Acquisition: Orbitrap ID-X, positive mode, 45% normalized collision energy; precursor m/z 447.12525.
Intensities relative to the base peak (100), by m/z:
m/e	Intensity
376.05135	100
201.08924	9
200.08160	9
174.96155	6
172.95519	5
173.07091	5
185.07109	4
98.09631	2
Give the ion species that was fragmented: [M+H]+
Characteristic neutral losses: C4H9N (pyrrolidine) to 376.05135
Molecular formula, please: C21H23ClN4O3S
Structure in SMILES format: O=c1c2ccccc2c(CNS(=O)(=O)c2cccc(Cl)c2)nn1CCN1CCCC1
